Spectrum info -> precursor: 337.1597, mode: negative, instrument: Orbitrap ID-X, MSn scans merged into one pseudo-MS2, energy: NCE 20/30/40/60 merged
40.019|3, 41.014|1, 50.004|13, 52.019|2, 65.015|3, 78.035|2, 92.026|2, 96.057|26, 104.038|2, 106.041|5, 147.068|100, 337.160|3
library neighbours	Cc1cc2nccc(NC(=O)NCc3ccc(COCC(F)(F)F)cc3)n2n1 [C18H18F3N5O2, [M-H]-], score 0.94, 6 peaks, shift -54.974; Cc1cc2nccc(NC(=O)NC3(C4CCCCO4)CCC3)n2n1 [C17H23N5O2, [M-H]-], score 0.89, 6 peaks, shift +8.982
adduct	[M-H]-
formula	C15H20F2N6O
rdbe	8
groups	tertiary amine; urea; piperidine; pyrazole; pyrimidine
smiles	Cc1cc2nccc(NC(=O)NC3CCN(CC(F)F)CC3)n2n1
